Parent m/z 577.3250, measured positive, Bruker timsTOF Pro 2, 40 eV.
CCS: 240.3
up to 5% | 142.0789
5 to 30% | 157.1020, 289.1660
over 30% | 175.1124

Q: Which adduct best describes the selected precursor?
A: [2M+H]+
Q: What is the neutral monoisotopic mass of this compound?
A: 288.1586
Q: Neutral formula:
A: C15H20N4O2
Q: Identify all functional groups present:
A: amide, benzene ring
Q: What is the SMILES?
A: C(NC(=O)c1ccccc1CC(C)(C)C)c1n[nH]c(=O)[nH]1
